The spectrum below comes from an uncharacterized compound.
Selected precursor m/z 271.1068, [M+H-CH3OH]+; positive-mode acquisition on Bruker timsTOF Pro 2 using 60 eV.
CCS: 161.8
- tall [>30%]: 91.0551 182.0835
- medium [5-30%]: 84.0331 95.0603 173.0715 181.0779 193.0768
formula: C16H18N2O4
name: methyl 3-[2-(2-methoxyphenyl)acetamido]-5-methyl-1H-pyrrole-2-carboxylate
smiles: COC(=O)c1[nH]c(C)cc1NC(=O)Cc1ccccc1OC
